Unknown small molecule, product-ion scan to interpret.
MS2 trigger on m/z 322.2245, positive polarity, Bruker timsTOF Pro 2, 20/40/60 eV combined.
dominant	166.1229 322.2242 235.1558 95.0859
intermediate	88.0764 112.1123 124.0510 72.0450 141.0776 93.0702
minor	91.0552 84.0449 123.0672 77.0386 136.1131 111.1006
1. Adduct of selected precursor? [M+H]+
2. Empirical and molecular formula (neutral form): C16H27N5O2
3. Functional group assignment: amide; tertiary amine; morpholine
4. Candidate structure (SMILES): O=C(CCn1cncn1)NCC1(N2CCOCC2)CCCCC1
